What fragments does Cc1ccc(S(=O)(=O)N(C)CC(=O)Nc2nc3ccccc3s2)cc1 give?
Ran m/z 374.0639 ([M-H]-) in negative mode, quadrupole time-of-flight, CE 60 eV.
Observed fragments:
63.963 (rel. 28); 91.056 (rel. 50); 107.050 (rel. 15); 120.082 (rel. 5); 148.010 (rel. 4); 149.018 (rel. 100); 155.018 (rel. 34); 184.044 (rel. 7)
CCS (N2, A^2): 178.3
